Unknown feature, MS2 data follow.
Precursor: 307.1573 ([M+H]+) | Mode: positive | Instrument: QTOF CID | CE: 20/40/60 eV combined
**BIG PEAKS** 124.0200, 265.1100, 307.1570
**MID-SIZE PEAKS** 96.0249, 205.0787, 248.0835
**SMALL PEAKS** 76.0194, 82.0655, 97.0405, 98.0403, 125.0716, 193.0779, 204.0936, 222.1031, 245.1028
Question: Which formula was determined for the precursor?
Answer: C15H20FN4O2+
Question: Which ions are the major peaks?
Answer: 265.1100 C12H14FN4O2+; 248.0835 C12H11FN3O2+; 205.0787 C11H10FN2O+; 124.0200 C6H3FNO+; 98.0403 C5H5FN+; 96.0249 C5H3FN+; 82.0655 C5H8N+
Question: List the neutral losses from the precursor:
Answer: C3H6 (propene) to 265.1100
Question: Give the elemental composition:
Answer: C15H19FN4O2
Question: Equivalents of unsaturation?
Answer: 8
Question: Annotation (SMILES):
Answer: CC(C)N1C(=O)NC2CN(C(=O)c3ccncc3F)CCC21
Question: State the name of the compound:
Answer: (3aR,7aS)-5-(3-fluoropyridine-4-carbonyl)-1-(propan-2-yl)-octahydro-1H-imidazo[4,5-c]pyridin-2-one
